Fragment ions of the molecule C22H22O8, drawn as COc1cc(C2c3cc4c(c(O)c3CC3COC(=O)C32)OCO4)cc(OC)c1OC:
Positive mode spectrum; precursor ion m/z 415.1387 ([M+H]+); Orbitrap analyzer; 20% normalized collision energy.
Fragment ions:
145.065 6 C10H9O+
173.060 8 C11H9O2+
189.055 7 C11H9O3+
203.071 25 C12H11O3+
247.060 100 C13H11O5+
